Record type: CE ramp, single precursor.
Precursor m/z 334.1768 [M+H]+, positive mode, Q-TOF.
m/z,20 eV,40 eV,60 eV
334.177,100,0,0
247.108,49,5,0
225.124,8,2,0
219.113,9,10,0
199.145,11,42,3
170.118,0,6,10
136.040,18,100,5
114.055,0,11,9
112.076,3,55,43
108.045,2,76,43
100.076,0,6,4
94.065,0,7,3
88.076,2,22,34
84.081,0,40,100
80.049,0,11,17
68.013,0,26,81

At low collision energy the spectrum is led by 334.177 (C17H24N3O4+); at high energy, 84.081 (C5H10N+) takes over.
- Which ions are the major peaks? 247.108 C13H15N2O3+, 199.145 C10H19N2O2+, 136.040 C7H6NO2+, 114.055 C5H8NO2+, 112.076 C6H10NO+, 108.045 C6H6NO+, 88.076 C4H10NO+, 84.081 C5H10N+
- Empirical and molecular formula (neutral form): C17H23N3O4
- SMILES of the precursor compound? O=C(c1conc1C1CC1)N1CCCC(C(=O)N2CCOCC2)C1
